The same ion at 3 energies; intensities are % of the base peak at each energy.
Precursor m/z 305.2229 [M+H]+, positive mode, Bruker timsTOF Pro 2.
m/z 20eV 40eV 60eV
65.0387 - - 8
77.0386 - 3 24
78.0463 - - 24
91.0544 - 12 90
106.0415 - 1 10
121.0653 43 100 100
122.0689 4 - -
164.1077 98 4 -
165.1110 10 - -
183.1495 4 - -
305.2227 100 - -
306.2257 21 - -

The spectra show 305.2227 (C18H29N2O2+) as the strongest signal at low energy, with 121.0653 (C8H9O+) taking its place at high energy.
Question: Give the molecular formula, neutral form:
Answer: C18H28N2O2
Question: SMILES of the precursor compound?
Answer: COc1cccc(CN(C)CC(=O)NC2CCCCC2C)c1
